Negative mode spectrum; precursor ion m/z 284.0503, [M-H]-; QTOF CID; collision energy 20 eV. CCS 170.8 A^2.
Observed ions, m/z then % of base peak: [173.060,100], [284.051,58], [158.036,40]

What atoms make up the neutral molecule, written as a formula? C14H11N3O2S. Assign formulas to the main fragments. 158.036 C8H4N3O-. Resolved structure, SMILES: CC(=O)Nc1ccc(-c2noc(-c3ccsc3)n2)cc1.
